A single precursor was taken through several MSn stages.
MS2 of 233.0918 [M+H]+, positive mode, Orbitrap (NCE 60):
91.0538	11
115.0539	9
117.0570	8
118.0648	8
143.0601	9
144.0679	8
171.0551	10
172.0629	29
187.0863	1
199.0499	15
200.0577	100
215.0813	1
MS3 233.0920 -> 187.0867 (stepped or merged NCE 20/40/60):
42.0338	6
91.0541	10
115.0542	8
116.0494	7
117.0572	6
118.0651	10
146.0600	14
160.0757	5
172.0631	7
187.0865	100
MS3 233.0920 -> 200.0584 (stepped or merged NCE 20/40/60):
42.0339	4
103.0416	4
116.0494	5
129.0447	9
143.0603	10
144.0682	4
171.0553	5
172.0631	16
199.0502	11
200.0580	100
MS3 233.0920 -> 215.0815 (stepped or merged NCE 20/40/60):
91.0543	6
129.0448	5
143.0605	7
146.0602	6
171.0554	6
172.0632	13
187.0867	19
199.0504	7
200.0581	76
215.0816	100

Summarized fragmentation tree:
C12H13N2O3+ -(CH2O2)-> C11H11N2O+
C12H13N2O3+ -(CH5O)-> C11H8N2O2+
C12H13N2O3+ -(H2O)-> C12H11N2O2+
{"formula": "C12H12N2O3", "smiles": "COc1ccccc1-c1nn(C)cc1C(=O)O"}
